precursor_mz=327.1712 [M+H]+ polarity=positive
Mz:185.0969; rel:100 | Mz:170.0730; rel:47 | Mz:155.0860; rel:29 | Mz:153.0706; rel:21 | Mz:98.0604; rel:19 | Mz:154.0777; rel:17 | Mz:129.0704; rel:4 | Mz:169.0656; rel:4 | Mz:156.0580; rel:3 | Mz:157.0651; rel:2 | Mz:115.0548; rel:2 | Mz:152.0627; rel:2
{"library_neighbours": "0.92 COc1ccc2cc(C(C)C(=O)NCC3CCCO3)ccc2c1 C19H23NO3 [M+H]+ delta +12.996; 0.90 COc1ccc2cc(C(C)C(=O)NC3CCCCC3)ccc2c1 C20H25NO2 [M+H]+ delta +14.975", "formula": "C19H22N2O3", "precursor_ion": "C19H23N2O3+", "groups": "amide, lactam, methoxy, benzene ring", "smiles": "N1C(=O)CCCC1C(=O)NCCc1c(OC)ccc2ccccc12", "instrument": "Bruker timsTOF Pro 2", "collision_energy": "40 eV", "ccs": "169.7"}
